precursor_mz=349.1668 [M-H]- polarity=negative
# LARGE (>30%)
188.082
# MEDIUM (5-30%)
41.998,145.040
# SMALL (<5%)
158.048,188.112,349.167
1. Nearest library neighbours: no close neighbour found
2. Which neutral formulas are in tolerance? C20H22N4O2 (-0.6 ppm), C10H20F2N10O2 (+0.6 ppm), C20H30OS2 (+0.8 ppm), C17H23FN4O3 (-3.8 ppm), C9H25ClF2N8O2 (-4.7 ppm); 23 CHNOPSFCl formulas within 5 ppm
3. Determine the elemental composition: C20H22N4O2
4. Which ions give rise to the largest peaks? 188.082 C10H10N3O-; 145.040 C8H5N2O-; 41.998 CNO-
5. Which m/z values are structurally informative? 41.998 = cyanate
6. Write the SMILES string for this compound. Cc1cccc(CCNC(=O)N(C)Cc2nc3ccccc3c(=O)[nH]2)c1
7. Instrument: Orbitrap ID-X
8. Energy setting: stepped or merged NCE 15/20/60
